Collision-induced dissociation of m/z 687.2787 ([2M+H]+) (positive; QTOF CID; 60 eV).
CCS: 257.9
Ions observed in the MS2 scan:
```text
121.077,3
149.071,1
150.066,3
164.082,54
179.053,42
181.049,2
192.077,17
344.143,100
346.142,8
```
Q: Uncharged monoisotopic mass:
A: 343.1354
Q: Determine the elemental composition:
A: C18H21N3O2S
Q: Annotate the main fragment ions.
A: 344.143 C18H22N3O2S+, 192.077 C9H10N3O2+, 179.053 C10H11OS+, 164.082 C8H10N3O+
Q: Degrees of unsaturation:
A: 10
Q: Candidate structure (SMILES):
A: CC1CCc2sc(C(=O)N3CCc4nn(C)c(=O)cc4C3)cc2C1
